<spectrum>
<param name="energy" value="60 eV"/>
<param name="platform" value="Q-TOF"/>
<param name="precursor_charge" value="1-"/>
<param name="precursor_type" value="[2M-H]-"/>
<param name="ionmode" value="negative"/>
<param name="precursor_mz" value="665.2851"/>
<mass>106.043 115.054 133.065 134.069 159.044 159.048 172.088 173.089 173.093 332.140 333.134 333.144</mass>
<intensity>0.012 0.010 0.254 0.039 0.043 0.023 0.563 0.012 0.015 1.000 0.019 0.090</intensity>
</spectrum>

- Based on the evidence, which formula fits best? C20H19N3O2
- Major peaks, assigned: 332.140 C20H18N3O2-; 172.088 C10H10N3-; 133.065 C9H9O-
- Elucidated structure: Cc1cnn(-c2ccccc2)c1NC(=O)C1CCOc2ccccc21
